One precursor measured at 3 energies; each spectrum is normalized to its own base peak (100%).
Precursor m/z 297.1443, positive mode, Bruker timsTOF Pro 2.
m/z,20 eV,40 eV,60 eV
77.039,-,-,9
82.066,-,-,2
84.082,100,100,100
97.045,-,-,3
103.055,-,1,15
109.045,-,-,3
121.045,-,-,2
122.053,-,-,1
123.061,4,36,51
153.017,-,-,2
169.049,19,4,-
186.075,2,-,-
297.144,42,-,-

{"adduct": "[M+H]+", "formula": "C15H21FN2OS", "smiles": "CSCc1cc(F)ccc1CNC(=O)C1CCCCN1"}
